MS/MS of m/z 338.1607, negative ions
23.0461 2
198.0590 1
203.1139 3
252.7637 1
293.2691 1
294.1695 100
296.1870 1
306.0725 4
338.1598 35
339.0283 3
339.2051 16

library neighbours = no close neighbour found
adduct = [M-H]-
formula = C17H25NO6
fragments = 294.1695 C16H24NO4-
smiles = Cc1oc(CN(C)C(=O)C(C)OCC2CCCCO2)cc1C(=O)O
instrument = Bruker timsTOF Pro 2
collision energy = 20/40/60 eV combined
ccs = 195.6
